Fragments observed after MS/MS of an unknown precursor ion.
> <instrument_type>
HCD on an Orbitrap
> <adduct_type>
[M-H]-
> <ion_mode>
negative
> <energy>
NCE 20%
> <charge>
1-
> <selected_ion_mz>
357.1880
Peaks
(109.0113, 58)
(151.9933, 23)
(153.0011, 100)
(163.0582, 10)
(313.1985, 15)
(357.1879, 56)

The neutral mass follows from [M-H]- as 357.1880 + 1.0073 = 358.1953 Da.
Mass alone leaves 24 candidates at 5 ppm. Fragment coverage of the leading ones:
C20H29F3S +3.0 ppm, 33%
C18H26N6S +3.7 ppm, 33%
C22H30O2S -3.8 ppm, 100%
With C22H30O2S, the peak at m/z 153.0011 becomes C7H5O2S-; with C20H29F3S it stays unassigned.
best_formula=C22H30O2S ppm_error=-3.8 rdbe=8
Fragment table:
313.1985 C21H29S-, loss of carbon dioxide (CO2)
163.0582 C10H11S-, loss of C12H18O2
153.0011 C7H5O2S-, loss of C15H24
151.9933 C7H4O2S-, loss of C15H25
109.0113 C6H5S-, loss of C16H24O2
Name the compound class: Sesquiterpenoids
Pretty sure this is Salirasib, C22H30O2S, SMILES c1(C(=O)O)ccccc1SCC=C(C)CCC=C(C)CCC=C(C)C.
